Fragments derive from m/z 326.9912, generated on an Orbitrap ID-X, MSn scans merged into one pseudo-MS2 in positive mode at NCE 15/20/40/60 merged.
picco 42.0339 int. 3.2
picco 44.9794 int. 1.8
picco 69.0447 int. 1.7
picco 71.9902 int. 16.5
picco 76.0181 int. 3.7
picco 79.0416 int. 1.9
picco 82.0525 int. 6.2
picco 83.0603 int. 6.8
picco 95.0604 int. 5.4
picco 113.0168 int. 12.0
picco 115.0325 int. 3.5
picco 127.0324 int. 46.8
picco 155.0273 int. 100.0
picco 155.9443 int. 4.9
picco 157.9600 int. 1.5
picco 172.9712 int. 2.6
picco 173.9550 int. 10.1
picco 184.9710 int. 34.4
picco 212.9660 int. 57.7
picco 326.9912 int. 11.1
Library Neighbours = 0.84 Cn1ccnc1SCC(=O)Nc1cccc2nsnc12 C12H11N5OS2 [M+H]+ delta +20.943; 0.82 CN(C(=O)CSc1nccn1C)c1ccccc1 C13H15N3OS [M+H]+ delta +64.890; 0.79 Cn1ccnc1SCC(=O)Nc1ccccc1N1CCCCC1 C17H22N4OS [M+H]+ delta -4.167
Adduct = [M+H]+
Formula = C11H11BrN4OS
Groups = amide; thioether; pyridine; imidazole; aryl bromide
Smiles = Cn1ccnc1SCC(=O)Nc1ccc(Br)cn1
Name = N-(5-bromopyridin-2-yl)-2-[(1-methyl-1H-imidazol-2-yl)sulfanyl]acetamide
